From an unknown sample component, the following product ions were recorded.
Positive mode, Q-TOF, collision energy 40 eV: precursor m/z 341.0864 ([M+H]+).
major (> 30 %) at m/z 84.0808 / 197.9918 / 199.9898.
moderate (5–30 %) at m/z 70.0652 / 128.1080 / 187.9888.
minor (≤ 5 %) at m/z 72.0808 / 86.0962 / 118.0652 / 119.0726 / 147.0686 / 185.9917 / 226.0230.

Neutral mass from [M+H]+: 341.0864 - 1.0073 = 340.0791 Da.
The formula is C15H21BrN2O2 (+1.4 ppm, RDBE 6).
Interpreting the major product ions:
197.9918 C8H9BrN+, loss of C7H13NO2
185.9917 C7H9BrN+, loss of C8H13NO2
128.1080 C7H14NO+, loss of C8H8BrNO
119.0726 C8H9N+, loss of C7H13BrNO2
86.0962 C5H12N+, loss of C10H10BrNO2
84.0808 C5H10N+, loss of C10H12BrNO2
72.0808 C4H10N+, loss of C11H12BrNO2
70.0652 C4H8N+, loss of C11H14BrNO2
Portions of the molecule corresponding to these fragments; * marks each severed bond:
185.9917 *Nc1ccc(Br)cc1C
128.1080 *CN(CCCO)C1CC1
Solution: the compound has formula C15H21BrN2O2 and SMILES Cc1cc(Br)ccc1NC(=O)CN(CCCO)C1CC1.
